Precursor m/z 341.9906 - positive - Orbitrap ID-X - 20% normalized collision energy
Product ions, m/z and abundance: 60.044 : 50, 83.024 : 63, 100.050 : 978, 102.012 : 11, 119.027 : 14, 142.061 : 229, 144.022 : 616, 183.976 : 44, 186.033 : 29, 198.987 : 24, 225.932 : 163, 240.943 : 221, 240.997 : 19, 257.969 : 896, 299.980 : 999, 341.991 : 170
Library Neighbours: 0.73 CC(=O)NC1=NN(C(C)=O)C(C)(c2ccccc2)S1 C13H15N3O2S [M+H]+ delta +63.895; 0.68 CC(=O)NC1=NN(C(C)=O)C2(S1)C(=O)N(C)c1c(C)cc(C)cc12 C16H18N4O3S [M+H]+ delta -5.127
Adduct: [M+H]+
Formula: C12H12BrN3O2S
Fragments: 299.980 C10H11BrN3OS+, 257.969 C8H9BrN3S+, 240.943 C8H6BrN2S+, 225.932 C8H5BrNS+, 144.022 C4H6N3OS+, 142.061 C5H8N3O2+, 100.050 C3H6N3O+, 83.024 C3H3N2O+
Rdbe: 8
Smiles: Brc1ccc(C2SC(NC(C)=O)=NN2C(C)=O)cc1
Name: N-[4-acetyl-5-(4-bromophenyl)-4,5-dihydro-1,3,4-thiadiazol-2-yl]acetamide
